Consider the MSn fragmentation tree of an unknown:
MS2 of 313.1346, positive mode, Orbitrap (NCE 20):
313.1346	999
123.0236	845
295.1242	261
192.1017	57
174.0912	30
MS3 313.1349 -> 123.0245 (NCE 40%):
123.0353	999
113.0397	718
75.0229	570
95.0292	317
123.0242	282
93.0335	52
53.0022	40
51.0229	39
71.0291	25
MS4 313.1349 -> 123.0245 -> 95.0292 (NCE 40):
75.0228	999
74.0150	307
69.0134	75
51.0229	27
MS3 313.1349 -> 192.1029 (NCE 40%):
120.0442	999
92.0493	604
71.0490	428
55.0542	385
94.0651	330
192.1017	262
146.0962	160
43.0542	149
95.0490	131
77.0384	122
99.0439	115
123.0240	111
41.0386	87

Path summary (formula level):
C18H18FN2O2+ -(C11H14N2O)-> C7H4FO+ -(CO)-> C6H4F+
- Which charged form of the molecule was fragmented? [M+H]+
- Which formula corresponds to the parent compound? C18H17FN2O2
- Annotated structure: C1C(=O)N(c2ccccc2)CC1CNC(=O)c1ccccc1F
